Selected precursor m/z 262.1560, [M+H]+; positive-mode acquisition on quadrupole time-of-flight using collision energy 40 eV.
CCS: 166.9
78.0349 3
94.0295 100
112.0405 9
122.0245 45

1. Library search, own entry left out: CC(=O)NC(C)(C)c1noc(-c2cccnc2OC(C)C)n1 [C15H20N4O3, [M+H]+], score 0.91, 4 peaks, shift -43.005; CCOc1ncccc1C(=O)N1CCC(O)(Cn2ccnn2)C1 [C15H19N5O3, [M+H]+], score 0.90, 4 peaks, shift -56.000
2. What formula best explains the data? C14H19N3O2
3. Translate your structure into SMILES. CC(C)Oc1cccnc1-c1nc(C(C)(C)C)no1
4. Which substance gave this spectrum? 2-(3-tert-butyl-1,2,4-oxadiazol-5-yl)-3-(propan-2-yloxy)pyridine
